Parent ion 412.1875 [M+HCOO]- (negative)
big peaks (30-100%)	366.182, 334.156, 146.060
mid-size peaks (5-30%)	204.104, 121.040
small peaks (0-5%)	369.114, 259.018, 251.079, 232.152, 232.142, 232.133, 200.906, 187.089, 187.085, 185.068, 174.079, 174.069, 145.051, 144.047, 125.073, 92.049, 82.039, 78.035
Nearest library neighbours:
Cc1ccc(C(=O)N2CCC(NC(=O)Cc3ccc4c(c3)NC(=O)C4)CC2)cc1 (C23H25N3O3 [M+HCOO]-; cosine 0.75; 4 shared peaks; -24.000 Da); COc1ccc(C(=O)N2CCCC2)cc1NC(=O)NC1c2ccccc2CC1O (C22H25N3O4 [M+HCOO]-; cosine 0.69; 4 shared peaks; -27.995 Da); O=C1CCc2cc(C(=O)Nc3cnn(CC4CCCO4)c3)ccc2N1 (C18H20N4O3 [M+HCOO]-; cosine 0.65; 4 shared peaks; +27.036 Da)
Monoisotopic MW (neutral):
367.1896
Candidate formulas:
C21H25N3O3 (-0.8 ppm), C18H26FN3O4 (-3.9 ppm), C15H27F2N3O5 (-7.0 ppm), C13H30ClN7OS (-7.7 ppm); 48 CHNOPSFCl formulas within 10 ppm
Formula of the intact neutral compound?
C21H25N3O3
NEUTRAL_LOSSES:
CH2O2 (formic acid from the adduct) to 366.182
Proposed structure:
COc1ccccc1CCC(=O)NC1CCN(C(=O)c2ccncc2)CC1
Instrument:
Bruker timsTOF Pro 2
Collision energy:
40 eV
Collision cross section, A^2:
200.8
